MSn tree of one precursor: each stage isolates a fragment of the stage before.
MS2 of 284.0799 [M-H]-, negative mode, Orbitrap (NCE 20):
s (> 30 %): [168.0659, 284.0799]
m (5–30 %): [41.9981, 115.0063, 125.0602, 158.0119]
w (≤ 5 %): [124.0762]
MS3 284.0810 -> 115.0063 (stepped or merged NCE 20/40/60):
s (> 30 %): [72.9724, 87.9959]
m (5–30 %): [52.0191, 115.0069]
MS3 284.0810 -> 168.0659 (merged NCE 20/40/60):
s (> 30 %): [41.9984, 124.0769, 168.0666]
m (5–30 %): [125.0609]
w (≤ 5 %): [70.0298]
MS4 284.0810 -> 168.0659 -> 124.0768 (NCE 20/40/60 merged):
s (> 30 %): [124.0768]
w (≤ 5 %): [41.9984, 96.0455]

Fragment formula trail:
C12H15ClN3O3- -(C8H11NO3)-> C4H4ClN2-
C12H15ClN3O3- -(C4H5ClN2)-> C8H10NO3- -(CO2)-> C7H10NO-
Anyone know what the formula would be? C12H16ClN3O3. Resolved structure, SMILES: Cn1ncc(Cl)c1C(=O)NC1CCC(C(=O)O)CC1.
